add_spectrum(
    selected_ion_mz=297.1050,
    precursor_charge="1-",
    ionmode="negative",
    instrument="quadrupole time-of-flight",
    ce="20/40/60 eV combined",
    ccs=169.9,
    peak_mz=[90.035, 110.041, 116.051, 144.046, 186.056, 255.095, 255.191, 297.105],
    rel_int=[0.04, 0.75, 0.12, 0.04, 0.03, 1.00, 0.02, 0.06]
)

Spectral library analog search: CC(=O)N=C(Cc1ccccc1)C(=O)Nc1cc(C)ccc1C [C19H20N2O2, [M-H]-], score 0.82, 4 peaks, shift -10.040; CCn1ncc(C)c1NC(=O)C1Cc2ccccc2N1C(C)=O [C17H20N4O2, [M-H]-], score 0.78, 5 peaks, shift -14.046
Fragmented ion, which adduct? [M-H]-
Formula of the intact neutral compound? C17H15FN2O2
Major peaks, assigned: 255.095 C15H12FN2O-; 186.056 C11H8NO2-; 144.046 C9H6NO-; 116.051 C8H6N-; 110.041 C6H5FN-; 90.035 C6H4N-
Determine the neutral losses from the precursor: C2H2O (ketene) to 255.095
SMILES: CC(=O)N1c2ccccc2CC1C(=O)Nc1ccc(F)cc1
Name: (2R)-1-acetyl-N-(4-fluorophenyl)-2,3-dihydro-1H-indole-2-carboxamide
